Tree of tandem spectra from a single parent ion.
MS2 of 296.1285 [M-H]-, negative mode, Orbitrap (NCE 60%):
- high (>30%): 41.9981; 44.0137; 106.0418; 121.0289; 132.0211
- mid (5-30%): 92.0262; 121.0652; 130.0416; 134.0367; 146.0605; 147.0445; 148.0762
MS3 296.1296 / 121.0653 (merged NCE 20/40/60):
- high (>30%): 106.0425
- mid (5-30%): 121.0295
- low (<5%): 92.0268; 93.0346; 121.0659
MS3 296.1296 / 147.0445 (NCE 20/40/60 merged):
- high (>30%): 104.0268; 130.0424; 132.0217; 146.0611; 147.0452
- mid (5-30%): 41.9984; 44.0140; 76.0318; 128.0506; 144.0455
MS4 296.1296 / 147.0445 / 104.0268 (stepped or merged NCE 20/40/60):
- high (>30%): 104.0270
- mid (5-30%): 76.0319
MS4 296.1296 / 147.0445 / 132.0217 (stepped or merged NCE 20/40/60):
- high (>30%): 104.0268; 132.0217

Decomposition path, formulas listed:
C18H18NO3-, minus C10H9NO2 gives C8H9O-
C18H18NO3-, minus C9H11NO gives C9H7O2-, minus C2H3O gives C7H4O-
C18H18NO3-, minus C9H11NO gives C9H7O2-, minus CH3 gives C8H4O2-
Which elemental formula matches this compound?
C18H19NO3
Molecular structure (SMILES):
C(C(=O)NC1c2ccccc2CC1O)c1cccc(OC)c1
